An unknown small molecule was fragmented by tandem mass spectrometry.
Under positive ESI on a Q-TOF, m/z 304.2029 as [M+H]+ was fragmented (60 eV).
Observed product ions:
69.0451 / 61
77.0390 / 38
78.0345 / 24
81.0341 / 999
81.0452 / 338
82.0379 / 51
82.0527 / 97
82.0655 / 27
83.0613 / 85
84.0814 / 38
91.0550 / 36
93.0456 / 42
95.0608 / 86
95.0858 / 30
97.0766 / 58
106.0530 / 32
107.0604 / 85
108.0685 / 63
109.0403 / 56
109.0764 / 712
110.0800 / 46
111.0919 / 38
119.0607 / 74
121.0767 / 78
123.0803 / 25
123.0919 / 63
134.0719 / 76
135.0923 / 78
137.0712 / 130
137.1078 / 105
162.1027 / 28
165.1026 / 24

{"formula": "C17H25N3O2", "smiles": "CCn1ccnc1C1OCCC1NC(C)CCc1ccco1", "name": "(2S,3S)-2-(1-ethyl-1H-imidazol-2-yl)-N-[4-(furan-2-yl)butan-2-yl]oxolan-3-amine"}
